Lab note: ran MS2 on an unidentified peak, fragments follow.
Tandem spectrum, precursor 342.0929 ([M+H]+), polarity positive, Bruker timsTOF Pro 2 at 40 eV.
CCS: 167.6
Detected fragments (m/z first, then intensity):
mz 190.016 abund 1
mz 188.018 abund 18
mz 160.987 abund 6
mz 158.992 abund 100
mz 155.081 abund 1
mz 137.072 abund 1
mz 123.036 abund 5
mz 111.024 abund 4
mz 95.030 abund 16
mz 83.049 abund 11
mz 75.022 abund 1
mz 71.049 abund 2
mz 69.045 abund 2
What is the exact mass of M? 341.0846. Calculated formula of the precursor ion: C14H17FN3O4S+. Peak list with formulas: 188.018 C7H7FNO2S+; 158.992 C6H4FO2S+; 95.030 C6H4F+. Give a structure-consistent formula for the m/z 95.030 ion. C6H4F+. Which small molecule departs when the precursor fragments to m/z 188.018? C7H10N2O2. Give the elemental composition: C14H16FN3O4S. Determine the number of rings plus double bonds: 8. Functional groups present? sulfonamide; benzene ring; aryl fluoride. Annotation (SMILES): Cc1noc(C2OCCC2CNS(=O)(=O)c2ccccc2F)n1.
